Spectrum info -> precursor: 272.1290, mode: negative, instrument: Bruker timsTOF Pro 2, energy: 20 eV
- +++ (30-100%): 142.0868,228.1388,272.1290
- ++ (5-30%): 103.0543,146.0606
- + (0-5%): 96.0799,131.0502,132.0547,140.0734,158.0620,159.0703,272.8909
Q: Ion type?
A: [M-H]-
Q: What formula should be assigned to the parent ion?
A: C16H18NO3-
Q: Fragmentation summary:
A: 228.1388 C15H18NO-, 146.0606 C9H8NO-, 142.0868 C7H12NO2-, 103.0543 C8H7-
Q: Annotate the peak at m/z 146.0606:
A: C9H8NO-
Q: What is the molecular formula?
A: C16H19NO3
Q: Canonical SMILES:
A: CC1CN(C(=O)C2Cc3ccccc32)CC1(C)C(=O)O
